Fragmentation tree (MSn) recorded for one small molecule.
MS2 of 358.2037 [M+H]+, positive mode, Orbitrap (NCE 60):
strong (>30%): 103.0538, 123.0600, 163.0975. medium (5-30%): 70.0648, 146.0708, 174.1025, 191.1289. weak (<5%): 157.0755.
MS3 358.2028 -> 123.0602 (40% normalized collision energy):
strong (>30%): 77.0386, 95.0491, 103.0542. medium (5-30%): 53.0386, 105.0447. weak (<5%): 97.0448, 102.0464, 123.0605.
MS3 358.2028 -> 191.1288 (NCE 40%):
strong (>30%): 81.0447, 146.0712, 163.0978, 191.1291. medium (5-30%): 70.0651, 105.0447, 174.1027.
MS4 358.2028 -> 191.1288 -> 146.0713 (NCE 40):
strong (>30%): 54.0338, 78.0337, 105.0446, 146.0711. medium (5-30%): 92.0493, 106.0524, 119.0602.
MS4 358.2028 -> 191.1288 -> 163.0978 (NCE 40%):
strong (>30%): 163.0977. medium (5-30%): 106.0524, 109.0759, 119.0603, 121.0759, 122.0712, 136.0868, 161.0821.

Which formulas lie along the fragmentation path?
C19H25FN5O+ -(C11H17N5O)-> C8H8F+
C19H25FN5O+ -(C9H10FNO)-> C10H15N4+ -(C2H7N)-> C8H8N3+
C19H25FN5O+ -(C9H10FNO)-> C10H15N4+ -(C2H4)-> C8H11N4+
1. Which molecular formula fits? C19H24FN5O
2. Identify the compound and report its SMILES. Cc1nc(C(N)=O)nc(N2CCC(NC(C)c3ccccc3F)C2)c1C
3. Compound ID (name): 4-[(3R)-3-{[1-(2-fluorophenyl)ethyl]amino}pyrrolidin-1-yl]-5,6-dimethylpyrimidine-2-carboxamide
